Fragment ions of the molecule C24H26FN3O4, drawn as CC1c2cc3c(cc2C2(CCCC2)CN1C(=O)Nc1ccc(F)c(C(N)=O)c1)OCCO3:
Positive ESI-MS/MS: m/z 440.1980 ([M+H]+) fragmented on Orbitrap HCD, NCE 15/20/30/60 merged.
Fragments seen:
44.049 10 C2H6N+
81.070 9 C6H9+
149.060 100 C9H9O2+
163.075 16 C10H11O2+
217.123 6 C14H17O2+
243.138 7 C16H19O2+
260.165 21 C16H22NO2+
440.198 30 C24H27FN3O4+
